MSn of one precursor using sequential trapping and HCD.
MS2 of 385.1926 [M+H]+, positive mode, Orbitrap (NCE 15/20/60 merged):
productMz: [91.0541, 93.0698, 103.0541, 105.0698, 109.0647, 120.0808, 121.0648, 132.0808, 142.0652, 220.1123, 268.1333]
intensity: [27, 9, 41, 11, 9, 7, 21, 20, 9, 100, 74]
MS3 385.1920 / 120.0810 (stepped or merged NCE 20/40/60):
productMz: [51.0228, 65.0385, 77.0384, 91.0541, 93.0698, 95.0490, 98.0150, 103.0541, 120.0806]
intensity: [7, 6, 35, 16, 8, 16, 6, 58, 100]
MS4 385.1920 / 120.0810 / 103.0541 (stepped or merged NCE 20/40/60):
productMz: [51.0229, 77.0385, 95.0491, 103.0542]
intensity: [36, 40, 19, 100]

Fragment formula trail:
C25H25N2O2+, minus C17H15NO2 gives C8H10N+, minus H3N gives C8H7+
formula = C25H24N2O2
smiles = Cc1ccccc1OCC(=O)NCC(c1ccccc1)c1c[nH]c2ccccc12
